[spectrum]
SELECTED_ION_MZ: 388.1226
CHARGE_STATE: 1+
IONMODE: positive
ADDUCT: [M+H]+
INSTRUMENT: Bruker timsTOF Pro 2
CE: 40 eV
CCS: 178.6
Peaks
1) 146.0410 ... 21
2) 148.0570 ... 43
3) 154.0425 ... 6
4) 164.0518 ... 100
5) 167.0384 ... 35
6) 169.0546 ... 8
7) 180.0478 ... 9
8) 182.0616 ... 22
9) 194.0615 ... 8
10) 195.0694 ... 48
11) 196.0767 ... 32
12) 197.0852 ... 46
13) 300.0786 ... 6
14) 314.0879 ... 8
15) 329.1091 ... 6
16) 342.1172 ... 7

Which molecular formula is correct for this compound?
C20H19ClFN3O2
Give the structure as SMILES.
CN1CCCN(C(=O)C2CC(=O)Nc3cc(F)ccc32)c2cc(Cl)ccc21
